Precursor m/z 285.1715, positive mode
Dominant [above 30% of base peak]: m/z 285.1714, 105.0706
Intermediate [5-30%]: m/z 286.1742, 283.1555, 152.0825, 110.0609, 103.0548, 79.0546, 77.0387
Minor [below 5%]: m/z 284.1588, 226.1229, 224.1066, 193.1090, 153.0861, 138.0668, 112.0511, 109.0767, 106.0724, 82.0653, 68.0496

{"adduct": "[M+H]+", "neutral_mass": "284.1637", "candidate_formulas": "C16H20N4O (+1.8 ppm), C15H24O5 (+6.5 ppm), C12H26ClFN2O2 (-8.7 ppm); 16 CHNOPSFCl formulas within 10 ppm", "formula": "C16H20N4O", "fragments": "152.0825 C7H10N3O+, 105.0706 C8H9+, 103.0548 C8H7+, 82.0653 C5H8N+, 79.0546 C6H7+, 77.0387 C6H5+", "rdbe": "9", "smiles": "Nc1nc(O)cc(C2CCN(CCc3ccccc3)C2)n1", "instrument": "Bruker timsTOF Pro 2", "collision_energy": "20/40/60 eV combined", "ccs": "162.5"}
